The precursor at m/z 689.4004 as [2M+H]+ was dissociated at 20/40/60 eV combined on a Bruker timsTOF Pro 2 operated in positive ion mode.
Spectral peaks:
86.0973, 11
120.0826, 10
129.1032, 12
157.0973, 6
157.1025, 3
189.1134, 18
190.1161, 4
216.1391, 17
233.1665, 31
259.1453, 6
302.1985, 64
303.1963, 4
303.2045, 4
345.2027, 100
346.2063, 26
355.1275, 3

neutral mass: 344.1961
formula: C17H24N6O2
diagnostic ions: 86.0973 = leucine/isoleucine immonium
smiles: CC(C)CC(NC(N)=O)C(=O)NCc1ccc(Cn2cncn2)cc1
name: 2-(carbamoylamino)-4-methyl-N-({4-[(1H-1,2,4-triazol-1-yl)methyl]phenyl}methyl)pentanamide
